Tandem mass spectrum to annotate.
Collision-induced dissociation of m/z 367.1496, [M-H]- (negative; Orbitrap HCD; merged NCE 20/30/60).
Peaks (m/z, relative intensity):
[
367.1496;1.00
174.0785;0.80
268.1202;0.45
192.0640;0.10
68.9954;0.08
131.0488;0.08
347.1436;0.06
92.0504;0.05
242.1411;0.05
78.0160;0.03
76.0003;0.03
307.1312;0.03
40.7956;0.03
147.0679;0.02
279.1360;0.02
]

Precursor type [M-H]-; M(neutral) = 367.1496 + 1.0073 = 368.1569 Da.
Candidate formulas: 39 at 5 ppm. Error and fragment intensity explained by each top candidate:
C16H19F3N6O -1.0 ppm, 96%
C13H25F5N2O2S +3.2 ppm, 88%
C12H21N10O2P -4.8 ppm, 87%
Assigning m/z 147.0679 as C7H7N4- works for C16H19F3N6O; the same peak has no subformula in C13H25F5N2O2S.
Formula C16H19F3N6O matches the most product ion signal (-1.0 ppm, 9 rings plus double bonds).
Explaining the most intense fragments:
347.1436 C16H17F2N6O-, loss of hydrogen fluoride (FH)
268.1202 C14H14N5O-, loss of C2H4F3N
242.1411 C13H16N5-, loss of C3H2F3NO
192.0640 C8H9F3NO-, loss of C8H9N5
174.0785 C8H8N5-, loss of C8H10F3NO
92.0504 C6H6N-, loss of C10H12F3N5O
78.0160 C2H2F2N-, loss of C14H16FN5O
68.9954 CF3-, loss of C15H18N6O
Cleaved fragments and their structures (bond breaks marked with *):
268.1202 *C(=O)C1CCN(c2ccc(-c3ccnn3C)nn2)CC1
242.1411 *C1CCN(c2ccc(-c3ccnn3C)nn2)CC1
192.0640 *CCC(CC*)C(=O)NCC(F)(F)F
174.0785 *N(*)c1ccc(-c2ccnn2C)nn1
Identified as Cn1nccc1-c1ccc(N2CCC(C(=O)NCC(F)(F)F)CC2)nn1 (molecular formula C16H19F3N6O).
